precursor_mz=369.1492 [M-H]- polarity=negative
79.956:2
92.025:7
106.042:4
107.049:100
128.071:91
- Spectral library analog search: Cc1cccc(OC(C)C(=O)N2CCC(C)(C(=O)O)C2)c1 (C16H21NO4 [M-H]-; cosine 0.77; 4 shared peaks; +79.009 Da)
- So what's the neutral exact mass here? 370.1562
- Formula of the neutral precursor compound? C17H26N2O5S
- How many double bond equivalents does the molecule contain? 6
- Which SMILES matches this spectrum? C(NS(=O)(=O)N1CCC(C(=O)O)CC1)C(CC)Oc1cccc(C)c1
- MS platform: Bruker timsTOF Pro 2
- Which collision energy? 60 eV
- Collision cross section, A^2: 195.2
